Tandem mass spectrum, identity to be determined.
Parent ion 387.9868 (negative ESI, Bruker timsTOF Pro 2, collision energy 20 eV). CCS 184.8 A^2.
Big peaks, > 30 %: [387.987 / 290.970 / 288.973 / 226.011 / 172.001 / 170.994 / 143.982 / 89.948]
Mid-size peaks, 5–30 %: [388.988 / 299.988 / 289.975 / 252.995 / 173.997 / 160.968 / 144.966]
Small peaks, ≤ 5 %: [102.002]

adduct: [M-H]-
neutral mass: 388.9939
precursor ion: C13H12Cl2N5OS2-
fragments: 226.011 C8H8N3OS2-; 172.001 C5H6N3S2-; 160.968 C5H3Cl2N2-; 143.982 C4H4N2S2-; 102.002 C3H4NOS-
formula: C13H13Cl2N5OS2
rdbe: 9
groups: amide, aniline nitrogen, thioether, pyridine, aryl chloride
smiles: CC(Sc1nnc(NC2CC2)s1)C(=O)Nc1ncc(Cl)cc1Cl
name: 2-{[5-(cyclopropylamino)-1,3,4-thiadiazol-2-yl]sulfanyl}-N-(3,5-dichloropyridin-2-yl)propanamide
